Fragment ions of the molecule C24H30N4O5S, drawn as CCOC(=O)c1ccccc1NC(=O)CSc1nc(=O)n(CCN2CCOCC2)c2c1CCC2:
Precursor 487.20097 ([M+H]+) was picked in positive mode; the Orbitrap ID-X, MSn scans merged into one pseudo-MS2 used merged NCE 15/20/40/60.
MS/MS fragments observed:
<pre>
	m/z 42.03382 (7)
	m/z 70.06497 (13)
	m/z 84.08061 (4)
	m/z 114.09113 (100)
	m/z 322.12193 (63)
</pre>
